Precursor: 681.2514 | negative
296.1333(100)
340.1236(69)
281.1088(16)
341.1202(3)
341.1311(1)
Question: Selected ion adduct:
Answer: [2M-H]-
Question: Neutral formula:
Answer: C16H23NO5S
Question: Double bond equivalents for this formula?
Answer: 6
Question: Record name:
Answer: 2-(4-methoxy-3-{[2-(propan-2-yl)pyrrolidin-1-yl]sulfonyl}phenyl)acetic acid
Question: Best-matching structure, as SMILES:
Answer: COc1ccc(CC(=O)O)cc1S(=O)(=O)N1CCCC1C(C)C
Question: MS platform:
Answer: Bruker timsTOF Pro 2
Question: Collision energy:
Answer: 20 eV
Question: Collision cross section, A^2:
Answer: 248.4
